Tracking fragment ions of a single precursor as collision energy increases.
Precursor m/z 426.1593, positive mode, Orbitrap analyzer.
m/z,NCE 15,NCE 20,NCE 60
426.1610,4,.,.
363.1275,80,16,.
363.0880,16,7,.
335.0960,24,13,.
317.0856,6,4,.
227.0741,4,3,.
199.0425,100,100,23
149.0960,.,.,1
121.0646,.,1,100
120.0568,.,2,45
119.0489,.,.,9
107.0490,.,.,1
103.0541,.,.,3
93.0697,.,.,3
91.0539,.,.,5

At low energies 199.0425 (C9H11O3S+) dominates the spectrum; 121.0646 (C8H9O+) does so at high energies.
Precursor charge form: [M+NH4]+
Annotate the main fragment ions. 363.1275 C19H23O5S+; 335.0960 C17H19O5S+; 199.0425 C9H11O3S+; 121.0646 C8H9O+; 120.0568 C8H8O+
Formula: C20H24O7S
To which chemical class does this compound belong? Phenylpropanoids and polyketides / Phenylpropanoic acids
Compound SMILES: CCOC(Cc1ccc(OCCc2ccc(OS(C)(=O)=O)cc2)cc1)C(=O)O
Name: Tesaglitazar
